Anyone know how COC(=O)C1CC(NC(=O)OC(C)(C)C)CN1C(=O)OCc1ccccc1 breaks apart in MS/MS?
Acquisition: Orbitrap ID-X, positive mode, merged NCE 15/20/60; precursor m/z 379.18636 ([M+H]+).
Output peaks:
[
  91.05388 -- 100 <C7H7+>
  143.08130 -- 2 <C6H11N2O2+>
  235.14403 -- 6 <C13H19N2O2+>
  279.13382 -- 66 <C14H19N2O4+>
  323.12332 -- 2 <C15H19N2O6+>
]
